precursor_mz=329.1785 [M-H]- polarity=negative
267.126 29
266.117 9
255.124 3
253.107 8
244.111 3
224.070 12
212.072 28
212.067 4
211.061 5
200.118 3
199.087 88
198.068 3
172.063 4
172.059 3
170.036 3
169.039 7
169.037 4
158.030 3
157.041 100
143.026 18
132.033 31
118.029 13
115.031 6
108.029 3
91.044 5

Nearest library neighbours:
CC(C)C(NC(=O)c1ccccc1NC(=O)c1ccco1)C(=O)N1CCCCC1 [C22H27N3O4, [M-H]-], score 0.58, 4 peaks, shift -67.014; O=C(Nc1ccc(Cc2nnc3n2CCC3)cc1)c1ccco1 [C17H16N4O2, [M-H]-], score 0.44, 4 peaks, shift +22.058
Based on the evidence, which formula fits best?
C18H23FN4O
Fragment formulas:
267.126 C15H15N4O-; 212.072 C11H8N4O-; 118.029 C7H4NO-
Structural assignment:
CCCCC(=O)Nc1cc(-c2nnc3n2CCCCC3)ccc1F
MS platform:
Bruker timsTOF Pro 2
Which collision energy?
60 eV
Collision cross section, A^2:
185.2
